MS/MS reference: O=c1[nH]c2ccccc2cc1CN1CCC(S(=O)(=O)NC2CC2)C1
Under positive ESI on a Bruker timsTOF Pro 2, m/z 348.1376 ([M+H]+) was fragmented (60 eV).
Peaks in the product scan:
30-100%: 158.0605 / 130.0655
5-30%: 128.0498 / 115.0545 / 103.0545
0-5%: 156.0449 / 77.0387
CCS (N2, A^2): 182.4
